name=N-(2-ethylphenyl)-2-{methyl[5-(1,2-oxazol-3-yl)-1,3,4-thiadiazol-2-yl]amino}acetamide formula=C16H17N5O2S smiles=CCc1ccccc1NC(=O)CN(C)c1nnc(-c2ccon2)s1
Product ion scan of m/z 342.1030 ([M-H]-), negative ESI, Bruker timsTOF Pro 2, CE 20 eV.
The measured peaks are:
  68.0131 , 8 [C3H2NO-]
  97.9939 , 21 [C3H2N2S-]
  125.9887 , 19
  152.0167 , 8
  165.0234 , 3 [C6H5N4S-]
  193.0189 , 7 [C7H5N4OS-]
  216.1137 , 100
  229.0549 , 7 [C11H9N4S-]
  299.0854 , 6
  314.1070 , 20 [C15H16N5OS-]
  342.1025 , 21 [C16H16N5O2S-]
